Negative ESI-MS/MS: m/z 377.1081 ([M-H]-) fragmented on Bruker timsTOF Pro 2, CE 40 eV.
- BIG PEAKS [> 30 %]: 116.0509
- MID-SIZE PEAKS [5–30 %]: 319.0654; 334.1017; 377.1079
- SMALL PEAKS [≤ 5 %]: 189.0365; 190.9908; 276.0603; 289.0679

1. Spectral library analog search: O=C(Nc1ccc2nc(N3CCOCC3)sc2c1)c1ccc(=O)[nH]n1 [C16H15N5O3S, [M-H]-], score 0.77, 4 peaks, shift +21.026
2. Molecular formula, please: C20H18N4O2S
3. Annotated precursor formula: C20H17N4O2S-
4. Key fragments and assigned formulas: 334.1017 C19H16N3OS-, 319.0654 C17H11N4OS-, 116.0509 C8H6N-
5. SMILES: O=C(Nc1ccc2nc(N3CCOCC3)sc2c1)c1cc2ccccc2[nH]1
